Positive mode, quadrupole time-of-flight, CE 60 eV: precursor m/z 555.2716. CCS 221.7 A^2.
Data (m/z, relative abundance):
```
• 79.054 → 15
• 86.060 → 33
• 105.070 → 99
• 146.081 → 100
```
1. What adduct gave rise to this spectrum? [2M+H]+
2. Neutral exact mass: 277.1314
3. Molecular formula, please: C15H19NO4
4. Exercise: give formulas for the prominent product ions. 146.081 C6H12NO3+, 105.070 C8H9+, 86.060 C4H8NO+, 79.054 C6H7+
5. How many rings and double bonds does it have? 7
6. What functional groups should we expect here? carboxylic acid, amide, benzene ring, morpholine
7. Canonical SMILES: C(C)(C(=O)N1CCOCC1CC(=O)O)c1ccccc1
